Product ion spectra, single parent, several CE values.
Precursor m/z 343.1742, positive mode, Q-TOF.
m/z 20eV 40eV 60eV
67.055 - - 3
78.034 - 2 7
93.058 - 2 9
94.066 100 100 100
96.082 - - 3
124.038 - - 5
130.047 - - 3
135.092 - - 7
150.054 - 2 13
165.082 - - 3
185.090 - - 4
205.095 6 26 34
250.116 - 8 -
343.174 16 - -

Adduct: [M+H]+
Fragments: 205.095 C9H12F3N2+
Formula: C16H21F3N4O
Smiles: Cc1nn(CC(F)(F)F)c(C)c1C(C)C(=O)NCc1ccn(C)c1
